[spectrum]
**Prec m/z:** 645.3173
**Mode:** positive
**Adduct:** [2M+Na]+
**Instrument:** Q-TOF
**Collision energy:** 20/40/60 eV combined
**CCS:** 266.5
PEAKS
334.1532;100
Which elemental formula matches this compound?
C18H21N3O2
